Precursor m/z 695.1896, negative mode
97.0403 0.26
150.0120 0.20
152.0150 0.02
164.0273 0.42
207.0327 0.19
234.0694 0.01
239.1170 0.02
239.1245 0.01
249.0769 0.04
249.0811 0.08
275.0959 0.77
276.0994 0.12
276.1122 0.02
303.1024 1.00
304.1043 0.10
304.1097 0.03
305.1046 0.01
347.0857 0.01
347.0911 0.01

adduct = [2M-H]-
formula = C16H17ClN4O3
fragments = 164.0273 C9H7ClN-; 150.0120 C8H5ClN-
rdbe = 10
smiles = O=C(Cn1cc(C(=O)O)nn1)NC1(c2cccc(Cl)c2)CCCC1
name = 1-({[1-(3-chlorophenyl)cyclopentyl]carbamoyl}methyl)-1H-1,2,3-triazole-4-carboxylic acid
instrument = Bruker timsTOF Pro 2
collision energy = 40 eV
ccs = 253.8
